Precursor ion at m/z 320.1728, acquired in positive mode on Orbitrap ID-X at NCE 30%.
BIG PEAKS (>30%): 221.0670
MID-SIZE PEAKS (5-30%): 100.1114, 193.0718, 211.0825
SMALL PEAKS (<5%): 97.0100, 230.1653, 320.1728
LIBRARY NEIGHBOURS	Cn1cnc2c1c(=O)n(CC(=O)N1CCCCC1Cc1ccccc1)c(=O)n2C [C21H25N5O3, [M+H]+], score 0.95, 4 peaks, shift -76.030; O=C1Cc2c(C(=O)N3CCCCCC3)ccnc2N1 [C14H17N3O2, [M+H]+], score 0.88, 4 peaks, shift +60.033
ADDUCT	[M+H]+
FORMULA	C15H21N5O3
RDBE	8
SMILES	N1(C(=O)Cn2cnc3c(cnn3CCO)c2=O)CCC(C)CC1
